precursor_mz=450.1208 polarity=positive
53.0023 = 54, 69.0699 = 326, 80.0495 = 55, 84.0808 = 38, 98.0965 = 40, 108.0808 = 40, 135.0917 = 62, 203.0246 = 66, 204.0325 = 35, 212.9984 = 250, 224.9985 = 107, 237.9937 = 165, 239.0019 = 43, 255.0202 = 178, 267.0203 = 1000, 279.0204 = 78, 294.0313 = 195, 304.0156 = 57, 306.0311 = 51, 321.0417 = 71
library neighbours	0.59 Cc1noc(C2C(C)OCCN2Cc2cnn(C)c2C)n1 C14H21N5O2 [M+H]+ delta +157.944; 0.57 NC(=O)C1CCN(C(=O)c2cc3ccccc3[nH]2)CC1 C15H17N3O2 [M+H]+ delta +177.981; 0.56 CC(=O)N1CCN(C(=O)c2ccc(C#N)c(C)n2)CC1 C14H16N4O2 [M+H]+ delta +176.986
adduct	[M+H]+
candidate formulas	C19H21Cl2N7O2 (+0.3 ppm), C20H18F3N5O2S (+0.4 ppm), C16H22Cl2FN7O3 (-2.2 ppm), C16H26F3NO6S2 (-4.1 ppm); 134 CHNOPSFCl formulas within 5 ppm
formula	C19H21Cl2N7O2
groups	amide; aniline nitrogen; benzene ring; pyrazole; pyrimidine; aryl chloride
name	JAK/HDAC-IN-1
smiles	O=C(CCCCCn1cc(Nc2ncc(Cl)c(Nc3ccc(Cl)cc3)n2)cn1)NO
instrument	Orbitrap ID-X
collision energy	NCE 60
